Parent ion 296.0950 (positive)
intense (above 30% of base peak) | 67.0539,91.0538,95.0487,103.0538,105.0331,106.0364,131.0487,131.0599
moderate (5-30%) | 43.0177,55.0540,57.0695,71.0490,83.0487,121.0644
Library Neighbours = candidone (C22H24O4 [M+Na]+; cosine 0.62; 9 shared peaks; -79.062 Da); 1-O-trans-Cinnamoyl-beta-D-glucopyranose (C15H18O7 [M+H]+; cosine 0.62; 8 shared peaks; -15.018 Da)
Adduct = [M+H-H2O]+
Formula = C14H19NO5S
Smiles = O=C(O)c1ccc(CCNS(=O)(=O)CC2CCCO2)cc1
Instrument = Orbitrap ID-X
Collision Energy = 60% (normalized)
